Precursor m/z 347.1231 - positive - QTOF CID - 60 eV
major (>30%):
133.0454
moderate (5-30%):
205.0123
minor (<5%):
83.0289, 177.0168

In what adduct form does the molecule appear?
[M+H]+
MolecularFormula:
C18H19FN2O2S
Assign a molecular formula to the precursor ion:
C18H20FN2O2S+
Peak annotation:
205.0123 C11H6FOS+
Which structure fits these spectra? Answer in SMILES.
CN1CC(N(C)C(=O)c2ccc(-c3cccc(F)c3)s2)CCC1=O
